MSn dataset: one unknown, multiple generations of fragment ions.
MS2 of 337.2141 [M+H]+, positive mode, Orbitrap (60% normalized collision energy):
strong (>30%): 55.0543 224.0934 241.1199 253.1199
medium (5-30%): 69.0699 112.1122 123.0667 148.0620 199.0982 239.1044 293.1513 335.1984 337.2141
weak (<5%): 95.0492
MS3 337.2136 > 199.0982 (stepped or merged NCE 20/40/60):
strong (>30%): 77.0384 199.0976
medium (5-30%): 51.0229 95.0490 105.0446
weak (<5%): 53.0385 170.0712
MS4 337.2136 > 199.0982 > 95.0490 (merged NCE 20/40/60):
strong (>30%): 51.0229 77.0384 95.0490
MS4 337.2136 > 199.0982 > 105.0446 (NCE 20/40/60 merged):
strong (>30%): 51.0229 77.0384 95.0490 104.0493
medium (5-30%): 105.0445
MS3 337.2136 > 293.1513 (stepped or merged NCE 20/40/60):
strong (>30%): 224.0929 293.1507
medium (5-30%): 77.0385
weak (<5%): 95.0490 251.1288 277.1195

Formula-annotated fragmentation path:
C19H25N6+ -(C8H14N2)-> C11H11N4+
C19H25N6+ -(C3H8)-> C16H17N6+
State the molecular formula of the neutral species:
C19H24N6
Suggested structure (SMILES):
c1ccccc1Nc1nc(N2CC(C)CC(C)C2)nc2c1cnn2C
